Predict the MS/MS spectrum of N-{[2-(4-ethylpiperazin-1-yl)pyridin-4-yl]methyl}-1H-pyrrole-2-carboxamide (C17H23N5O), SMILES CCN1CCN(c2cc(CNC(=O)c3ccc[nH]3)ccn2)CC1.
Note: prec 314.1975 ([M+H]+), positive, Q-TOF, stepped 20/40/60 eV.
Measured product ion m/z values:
|ProductMz|rel_int (%)|assignment|
|:---|:---|:---|
|98.097|3|C6H12N+|
|107.063|2||
|121.077|38|C7H9N2+|
|132.069|3|C8H8N2+|
|133.076|4|C8H9N2+|
|134.084|15|C8H10N2+|
|147.092|8|C9H11N2+|
|148.089|3|C8H10N3+|
|150.103|100|C8H12N3+|
|160.100|3|C10H12N2+|
|176.082|37|C9H10N3O+|
|176.119|8|C10H14N3+|
|178.135|3|C10H16N3+|
|202.098|4|C11H12N3O+|
|221.177|13|C12H21N4+|
|243.125|54|C13H15N4O+|
|269.140|2|C15H17N4O+|
|314.198|66|C17H24N5O+|
CCS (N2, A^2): 182.6
